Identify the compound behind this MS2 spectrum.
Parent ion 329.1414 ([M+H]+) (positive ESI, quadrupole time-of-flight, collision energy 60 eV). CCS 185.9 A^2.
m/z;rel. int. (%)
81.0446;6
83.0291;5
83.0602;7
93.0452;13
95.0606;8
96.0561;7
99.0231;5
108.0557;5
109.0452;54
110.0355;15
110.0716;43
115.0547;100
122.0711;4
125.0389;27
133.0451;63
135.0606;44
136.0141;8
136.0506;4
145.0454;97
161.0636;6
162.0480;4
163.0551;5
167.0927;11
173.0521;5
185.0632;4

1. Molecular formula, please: C17H17FN4O2
2. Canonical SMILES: CN1CCn2nc(NC(=O)C3CC3c3ccc(F)cc3)cc2C1=O
